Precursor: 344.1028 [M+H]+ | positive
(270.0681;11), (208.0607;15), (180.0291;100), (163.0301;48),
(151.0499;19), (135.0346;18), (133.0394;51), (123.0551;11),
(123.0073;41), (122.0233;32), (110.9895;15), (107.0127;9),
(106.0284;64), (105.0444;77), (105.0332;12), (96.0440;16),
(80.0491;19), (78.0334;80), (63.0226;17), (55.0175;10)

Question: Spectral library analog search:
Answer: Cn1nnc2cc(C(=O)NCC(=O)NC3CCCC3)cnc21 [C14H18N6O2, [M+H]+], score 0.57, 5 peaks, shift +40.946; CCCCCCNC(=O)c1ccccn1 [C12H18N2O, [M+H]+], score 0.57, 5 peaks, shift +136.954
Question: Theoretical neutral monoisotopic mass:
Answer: 343.0968
Question: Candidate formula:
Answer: C17H14FN3O4
Question: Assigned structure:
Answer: CCOC(=O)Cn1cc(-c2nc(-c3ccccc3F)no2)ccc1=O
Question: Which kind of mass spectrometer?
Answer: Orbitrap ID-X
Question: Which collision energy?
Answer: NCE 60%
